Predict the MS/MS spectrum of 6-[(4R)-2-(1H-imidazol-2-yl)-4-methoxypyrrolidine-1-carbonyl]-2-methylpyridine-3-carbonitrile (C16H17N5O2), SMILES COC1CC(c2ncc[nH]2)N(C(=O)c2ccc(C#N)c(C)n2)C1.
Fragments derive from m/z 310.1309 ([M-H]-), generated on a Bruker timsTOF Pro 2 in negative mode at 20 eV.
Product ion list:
> 30 %: 278.105 [C15H12N5O-]. 5–30 %: 142.042 [C8H4N3-]; 160.051 [C8H6N3O-]; 310.131 [C16H16N5O2-]. ≤ 5 %: 105.045 [C6H5N2-]; 117.046 [C7H5N2-]; 133.040 [C7H5N2O-]; 171.045.
